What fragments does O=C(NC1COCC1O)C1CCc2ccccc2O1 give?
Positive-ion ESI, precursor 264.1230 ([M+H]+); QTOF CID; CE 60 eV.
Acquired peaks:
    69.0344 (64)
    77.0392 (596)
    79.0548 (417)
    91.0546 (57)
    103.0548 (387)
    105.0704 (1000)
    107.0501 (51)
    115.0545 (61)
    131.0500 (32)
    133.0654 (110)
